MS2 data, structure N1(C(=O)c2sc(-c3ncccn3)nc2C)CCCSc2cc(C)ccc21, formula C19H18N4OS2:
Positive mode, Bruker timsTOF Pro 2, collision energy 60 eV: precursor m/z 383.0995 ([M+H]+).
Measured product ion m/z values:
70.996 [119]
106.041 [360]
120.045 [126]
123.002 [88]
136.015 [433]
137.022 [58]
144.081 [80]
150.038 [1000]
163.046 [84]
164.018 [590]
176.028 [719]
176.052 [109]
178.043 [283]
178.069 [58]
204.023 [430]
281.087 [95]
Ion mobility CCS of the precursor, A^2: 185.8
